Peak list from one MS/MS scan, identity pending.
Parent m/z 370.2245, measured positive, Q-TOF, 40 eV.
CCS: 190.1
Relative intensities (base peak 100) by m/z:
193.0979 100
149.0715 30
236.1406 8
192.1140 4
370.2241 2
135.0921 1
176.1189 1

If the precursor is [M+H]+, then M = 370.2245 - 1.0073 = 369.2172 Da.
34 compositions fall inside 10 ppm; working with C20H27N5O2 (+2.0 ppm; RDBE 10).
Annotated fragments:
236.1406 C12H18N3O2+, loss of C8H10N2
193.0979 C10H13N2O2+, loss of C10H15N3
192.1140 C10H14N3O+, loss of C10H14N2O
149.0715 C8H9N2O+, loss of C12H19N3O
Annotation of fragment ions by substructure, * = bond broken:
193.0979 *C(=O)c1nn(C)c2c1CC(C)OC2C
192.1140 *C(=O)N1CCN(c2cc(*)ccn2)CC1
Identified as Cc1ccnc(N2CCN(C(=O)c3nn(C)c4c3CC(C)OC4C)CC2)c1 (molecular formula C20H27N5O2).
